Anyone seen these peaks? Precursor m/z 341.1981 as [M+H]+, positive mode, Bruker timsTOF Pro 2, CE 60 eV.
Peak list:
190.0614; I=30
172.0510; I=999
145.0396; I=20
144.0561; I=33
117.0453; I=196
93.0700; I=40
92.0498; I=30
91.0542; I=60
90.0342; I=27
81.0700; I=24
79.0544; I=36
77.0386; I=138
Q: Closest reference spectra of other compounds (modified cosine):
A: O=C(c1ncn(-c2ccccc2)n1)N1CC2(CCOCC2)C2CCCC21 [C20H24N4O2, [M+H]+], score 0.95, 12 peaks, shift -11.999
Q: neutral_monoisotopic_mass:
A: 340.1899
Q: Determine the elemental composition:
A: C19H24N4O2
Q: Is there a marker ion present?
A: 77.0386 = phenyl
Q: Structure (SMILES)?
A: O=C(c1ncn(-c2ccccc2)n1)N1CCCC1C1CCCCC1O
Q: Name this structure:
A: 2-[1-(1-phenyl-1H-1,2,4-triazole-3-carbonyl)pyrrolidin-2-yl]cyclohexan-1-ol
